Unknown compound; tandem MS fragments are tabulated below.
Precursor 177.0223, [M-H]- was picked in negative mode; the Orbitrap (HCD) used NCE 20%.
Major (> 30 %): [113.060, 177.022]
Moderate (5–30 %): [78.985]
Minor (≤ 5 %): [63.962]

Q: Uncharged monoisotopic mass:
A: 178.0300
Q: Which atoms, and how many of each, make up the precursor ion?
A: C6H9O4S-
Q: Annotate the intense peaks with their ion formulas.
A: 113.060 C6H9O2-; 78.985 CH3O2S-
Q: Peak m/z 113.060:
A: C6H9O2-
Q: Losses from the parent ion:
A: O2S (sulfur dioxide) to 113.060
Q: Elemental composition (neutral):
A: C6H10O4S
Q: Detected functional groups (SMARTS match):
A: carboxylic acid
Q: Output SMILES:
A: O=C(O)C1CCS(=O)(=O)CC1
